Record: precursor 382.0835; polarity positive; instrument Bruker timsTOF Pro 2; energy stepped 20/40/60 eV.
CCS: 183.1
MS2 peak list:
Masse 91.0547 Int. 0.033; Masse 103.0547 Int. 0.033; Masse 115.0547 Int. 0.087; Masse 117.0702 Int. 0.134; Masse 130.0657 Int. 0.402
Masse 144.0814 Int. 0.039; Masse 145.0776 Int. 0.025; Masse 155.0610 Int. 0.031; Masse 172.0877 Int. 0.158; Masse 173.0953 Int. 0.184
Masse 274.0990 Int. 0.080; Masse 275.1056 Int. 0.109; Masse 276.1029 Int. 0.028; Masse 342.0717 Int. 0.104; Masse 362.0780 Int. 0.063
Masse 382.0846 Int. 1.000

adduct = [M+H]+
formula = C17H14F3N3O2S
smiles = N(c1cc(-c2ccccc2C)n[nH]1)S(=O)(=O)c1ccccc1C(F)(F)F
